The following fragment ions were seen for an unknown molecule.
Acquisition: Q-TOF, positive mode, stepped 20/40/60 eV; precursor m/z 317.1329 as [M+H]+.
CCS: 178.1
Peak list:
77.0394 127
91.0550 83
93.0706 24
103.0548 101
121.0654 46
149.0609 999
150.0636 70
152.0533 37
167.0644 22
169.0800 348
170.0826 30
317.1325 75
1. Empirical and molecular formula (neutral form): C17H20N2O2S
2. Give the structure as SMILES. CCc1cc(C(=O)N2CCC(c3nccs3)CC2)ccc1O
